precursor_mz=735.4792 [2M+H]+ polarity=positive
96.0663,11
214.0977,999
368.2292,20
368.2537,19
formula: C21H29N5O
groups: amide, tertiary amine, aniline nitrogen, benzene ring, piperidine, pyrazole
smiles: Cn1cc(CNc2ccc(C(=O)NCC3CCN(C4CC4)CC3)cc2)cn1
name: N-[(1-cyclopropylpiperidin-4-yl)methyl]-4-{[(1-methyl-1H-pyrazol-4-yl)methyl]amino}benzamide
instrument: Bruker timsTOF Pro 2
collision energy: 60 eV
ccs: 264.6
